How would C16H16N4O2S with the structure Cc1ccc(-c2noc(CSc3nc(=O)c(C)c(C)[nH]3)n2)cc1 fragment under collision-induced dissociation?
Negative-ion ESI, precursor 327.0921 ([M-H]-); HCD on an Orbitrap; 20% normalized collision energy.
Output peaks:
strong (>30%): 167.0285 [C7H7N2OS-]
medium (5-30%): 41.9983 [CNO-] 155.0286 [C6H7N2OS-] 168.0364 [C7H8N2OS-] 327.0932 [C16H15N4O2S-]
weak (<5%): 210.0346
